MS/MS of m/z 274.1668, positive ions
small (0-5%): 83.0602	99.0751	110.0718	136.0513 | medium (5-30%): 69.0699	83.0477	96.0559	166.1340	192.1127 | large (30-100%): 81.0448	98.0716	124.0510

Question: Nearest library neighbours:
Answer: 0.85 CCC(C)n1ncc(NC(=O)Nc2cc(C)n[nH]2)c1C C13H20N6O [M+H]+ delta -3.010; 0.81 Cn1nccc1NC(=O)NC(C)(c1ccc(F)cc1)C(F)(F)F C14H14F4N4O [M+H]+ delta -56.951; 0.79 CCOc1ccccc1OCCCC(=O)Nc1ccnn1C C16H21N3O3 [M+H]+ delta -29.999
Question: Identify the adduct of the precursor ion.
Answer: [M+H]+
Question: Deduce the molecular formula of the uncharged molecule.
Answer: C14H19N5O
Question: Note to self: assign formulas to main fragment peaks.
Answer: 192.1127 C10H14N3O+; 166.1340 C9H16N3+; 124.0510 C5H6N3O+; 110.0718 C5H8N3+; 98.0716 C4H8N3+; 96.0559 C4H6N3+; 81.0448 C4H5N2+; 69.0699 C5H9+
Question: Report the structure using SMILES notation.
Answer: Cn1nc(C2CCCC2)cc1NC(=O)Cc1ccn[nH]1
Question: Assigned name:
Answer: N-(3-cyclopentyl-1-methyl-1H-pyrazol-5-yl)-2-(1H-pyrazol-5-yl)acetamide
Question: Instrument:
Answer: Bruker timsTOF Pro 2
Question: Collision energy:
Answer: 60 eV
Question: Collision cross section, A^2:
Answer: 168.4
